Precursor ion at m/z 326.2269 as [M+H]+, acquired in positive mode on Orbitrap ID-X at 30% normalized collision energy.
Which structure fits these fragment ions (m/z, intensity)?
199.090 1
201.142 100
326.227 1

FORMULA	C17H31N3OS
SMILES	C1CSCCC1N1CCCN(C(=O)NC2CCCCC2)CC1
NAME	N-cyclohexyl-4-(thian-4-yl)-1,4-diazepane-1-carboxamide
